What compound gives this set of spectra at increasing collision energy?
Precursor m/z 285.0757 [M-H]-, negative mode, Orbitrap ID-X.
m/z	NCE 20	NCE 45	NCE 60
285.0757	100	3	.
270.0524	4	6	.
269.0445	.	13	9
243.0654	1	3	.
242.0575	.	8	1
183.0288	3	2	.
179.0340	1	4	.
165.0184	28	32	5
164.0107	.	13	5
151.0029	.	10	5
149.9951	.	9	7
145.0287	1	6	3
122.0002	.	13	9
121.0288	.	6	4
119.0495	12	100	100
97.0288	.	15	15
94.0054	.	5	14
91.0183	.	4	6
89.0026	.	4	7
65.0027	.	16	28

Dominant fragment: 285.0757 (C16H13O5-) at low energy, 119.0495 (C8H7O-) at high energy.
fragments: 269.0445 C15H9O5-; 165.0184 C8H5O4-; 122.0002 C6H2O3-; 119.0495 C8H7O-; 97.0288 C5H5O2-; 94.0054 C5H2O2-
formula: C16H14O5
class: Linear 1,3-diarylpropanoids
np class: Shikimates and Phenylpropanoids; Flavonoids; Chalcones
smiles: COc1cc(O)cc(O)c1C(=O)C=Cc1ccc(O)cc1
name: Helichrysetin
main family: Zingiberaceae
